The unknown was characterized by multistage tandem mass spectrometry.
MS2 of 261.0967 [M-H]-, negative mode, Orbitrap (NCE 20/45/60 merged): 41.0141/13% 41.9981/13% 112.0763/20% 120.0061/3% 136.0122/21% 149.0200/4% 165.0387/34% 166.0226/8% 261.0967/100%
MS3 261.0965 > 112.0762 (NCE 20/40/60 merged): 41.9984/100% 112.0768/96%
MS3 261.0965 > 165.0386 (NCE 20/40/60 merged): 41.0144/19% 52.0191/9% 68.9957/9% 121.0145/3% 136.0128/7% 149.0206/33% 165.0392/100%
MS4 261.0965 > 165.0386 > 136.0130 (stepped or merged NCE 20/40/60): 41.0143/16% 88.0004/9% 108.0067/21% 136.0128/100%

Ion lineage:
C10H12F3N4O- -(C4H2F3N3)-> C6H10NO-
C10H12F3N4O- -(C6H8O)-> C4H4F3N4- -(CH3N)-> C3HF3N3-
Question: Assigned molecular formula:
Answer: C10H13F3N4O
Question: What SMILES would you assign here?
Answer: O=C(NCc1nc(C(F)(F)F)n[nH]1)C1CCCC1
